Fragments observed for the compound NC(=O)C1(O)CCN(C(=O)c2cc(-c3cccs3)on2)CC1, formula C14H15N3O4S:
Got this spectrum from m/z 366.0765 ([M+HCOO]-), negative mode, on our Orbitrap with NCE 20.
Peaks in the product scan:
320.071 (100) 44.998 (53) 150.002 (38)
